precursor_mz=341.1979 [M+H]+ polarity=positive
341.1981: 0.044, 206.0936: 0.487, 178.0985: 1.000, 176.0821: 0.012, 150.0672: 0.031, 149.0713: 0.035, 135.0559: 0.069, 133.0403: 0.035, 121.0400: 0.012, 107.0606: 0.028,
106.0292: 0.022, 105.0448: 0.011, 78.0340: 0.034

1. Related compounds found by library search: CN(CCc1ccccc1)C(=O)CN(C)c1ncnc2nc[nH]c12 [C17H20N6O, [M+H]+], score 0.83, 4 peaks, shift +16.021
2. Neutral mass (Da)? 340.1899
3. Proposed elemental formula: C19H24N4O2
4. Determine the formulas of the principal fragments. 206.0936 C10H12N3O2+; 178.0985 C9H12N3O+; 149.0713 C8H9N2O+; 135.0559 C7H7N2O+; 133.0403 C7H5N2O+
5. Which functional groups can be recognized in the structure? amide, benzene ring, pyridine
6. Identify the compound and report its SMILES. CCNC(=O)c1ccc(NCC(=O)Nc2c(C)cc(C)cc2C)nc1
7. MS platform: Bruker timsTOF Pro 2
8. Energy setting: 20/40/60 eV combined
9. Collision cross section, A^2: 193.9
